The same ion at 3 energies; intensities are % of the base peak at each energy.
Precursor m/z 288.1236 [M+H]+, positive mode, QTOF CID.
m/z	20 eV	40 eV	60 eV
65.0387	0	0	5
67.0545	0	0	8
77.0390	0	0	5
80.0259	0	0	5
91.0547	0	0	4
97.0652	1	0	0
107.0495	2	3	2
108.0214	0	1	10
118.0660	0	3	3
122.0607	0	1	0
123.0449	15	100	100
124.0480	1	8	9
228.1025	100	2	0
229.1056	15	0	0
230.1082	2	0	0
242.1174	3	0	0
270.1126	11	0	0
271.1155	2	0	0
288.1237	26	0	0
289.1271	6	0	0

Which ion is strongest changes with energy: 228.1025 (C14H14NO2+) at the low end, 123.0449 (C7H7O2+) at the high end.
FORMULA	C16H17NO4
SMILES	CCc1ccc(C(=O)Nc2ccc(CCC(=O)O)cc2)o1
